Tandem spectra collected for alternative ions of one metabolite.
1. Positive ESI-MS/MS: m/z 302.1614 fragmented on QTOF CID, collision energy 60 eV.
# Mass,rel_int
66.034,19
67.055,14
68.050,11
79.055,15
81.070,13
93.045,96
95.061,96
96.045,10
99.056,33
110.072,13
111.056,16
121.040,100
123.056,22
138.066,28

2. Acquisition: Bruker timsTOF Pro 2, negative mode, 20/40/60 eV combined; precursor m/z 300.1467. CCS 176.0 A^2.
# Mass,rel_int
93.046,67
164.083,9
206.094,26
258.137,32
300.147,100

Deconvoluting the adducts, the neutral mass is 301.1541 from 302.1614 as [M+H]+, 301.1540 from 300.1467 as [M-H]-.
1. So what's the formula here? C15H19N5O2
2. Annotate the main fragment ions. from the [M+H]+ precursor, 138.066 C6H8N3O+; 121.040 C6H5N2O+; 99.056 C4H7N2O+; 95.061 C5H7N2+; 93.045 C5H5N2+
3. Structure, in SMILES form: Cc1nnc(CC2CCC(NC(=O)c3ccnnc3C)C2)o1
4. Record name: 3-methyl-N-[(1S,3R)-3-[(5-methyl-1,3,4-oxadiazol-2-yl)methyl]cyclopentyl]pyridazine-4-carboxamide
